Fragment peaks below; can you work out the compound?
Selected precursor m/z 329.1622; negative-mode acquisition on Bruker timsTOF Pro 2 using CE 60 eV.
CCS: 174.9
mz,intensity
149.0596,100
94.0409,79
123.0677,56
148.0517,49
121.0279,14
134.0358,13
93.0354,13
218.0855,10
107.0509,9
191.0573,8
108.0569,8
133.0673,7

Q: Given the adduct [M-H]-, what is the neutral mass? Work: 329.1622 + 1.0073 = 330.1695 Da.
Elemental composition C17H22N4O3 (+0.9 ppm, RDBE 9), picked from 40 formulas within 10 ppm.
Can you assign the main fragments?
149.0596 C9H9O2-, loss of C8H12N4O
148.0517 C7H6N3O-, loss of C10H15NO2
134.0358 C6H4N3O-, loss of C11H17NO2
123.0677 C5H7N4-, loss of C12H14O3
121.0279 C7H5O2-, loss of C10H16N4O
108.0569 C5H6N3-, loss of C12H15NO3
107.0509 C7H7O-, loss of C10H14N4O2
94.0409 C4H4N3-, loss of C13H17NO3
93.0354 C6H5O-, loss of C11H16N4O2
These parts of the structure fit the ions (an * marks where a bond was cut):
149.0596 *Cc1ccc(OC)c(OC)c1
134.0358 *C(=O)NCc1nccc(*)n1
123.0677 *NCc1nccc(N)n1
108.0569 *Cc1nccc(N)n1
Taken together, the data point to COc1ccc(CC(C)C(=O)NCc2nccc(N)n2)cc1OC (C17H22N4O3).
